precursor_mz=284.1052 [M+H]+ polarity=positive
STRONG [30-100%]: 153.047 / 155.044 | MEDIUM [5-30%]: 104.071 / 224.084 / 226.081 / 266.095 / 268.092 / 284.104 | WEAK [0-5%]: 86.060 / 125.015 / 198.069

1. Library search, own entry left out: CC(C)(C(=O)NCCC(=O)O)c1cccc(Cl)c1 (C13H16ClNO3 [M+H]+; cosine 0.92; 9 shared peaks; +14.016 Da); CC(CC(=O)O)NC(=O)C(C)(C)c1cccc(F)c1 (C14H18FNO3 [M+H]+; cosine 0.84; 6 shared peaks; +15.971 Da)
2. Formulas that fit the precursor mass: C13H10FN7 (-0.9 ppm), C14H18ClNO3 (+1.4 ppm), C10H19F2N3S2 (-3.3 ppm), C15H13N3O3 (+7.9 ppm), C10H22NO4PS (-9.9 ppm); 28 CHNOPSFCl formulas within 10 ppm
3. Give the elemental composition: C14H18ClNO3
4. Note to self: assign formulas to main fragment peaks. 266.095 C14H17ClNO2+, 224.084 C12H15ClNO+, 198.069 C10H13ClNO+, 153.047 C9H10Cl+, 104.071 C4H10NO2+
5. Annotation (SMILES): CC(CC(=O)O)NC(=O)C(C)(C)c1cccc(Cl)c1
6. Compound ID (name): 3-[2-(3-chlorophenyl)-2-methylpropanamido]butanoic acid
7. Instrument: Bruker timsTOF Pro 2
8. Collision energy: 20 eV
9. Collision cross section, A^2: 163.2
